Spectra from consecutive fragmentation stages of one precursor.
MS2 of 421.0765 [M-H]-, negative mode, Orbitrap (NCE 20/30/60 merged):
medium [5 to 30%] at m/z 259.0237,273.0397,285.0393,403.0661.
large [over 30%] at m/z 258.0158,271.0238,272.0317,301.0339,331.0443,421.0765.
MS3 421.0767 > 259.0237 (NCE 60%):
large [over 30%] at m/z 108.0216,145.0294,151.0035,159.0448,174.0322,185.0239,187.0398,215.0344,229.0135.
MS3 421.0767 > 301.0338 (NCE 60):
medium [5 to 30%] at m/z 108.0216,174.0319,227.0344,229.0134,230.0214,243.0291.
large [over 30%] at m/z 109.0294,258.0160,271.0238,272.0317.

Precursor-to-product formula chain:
C19H17O11- -(C6H10O5)-> C13H7O6-
C19H17O11- -(C4H8O4)-> C15H9O7-
FORMULA	C19H18O11
NAME	Mangiferin
SMILES	O=c1c2cc(O)c(O)cc2oc2cc(O)c(C3OC(CO)C(O)C(O)C3O)c(O)c12
REPORTED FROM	Mangifera indica, Salacia reticulata, Hypericum sampsonii, Hypericum perforatum and 94 more
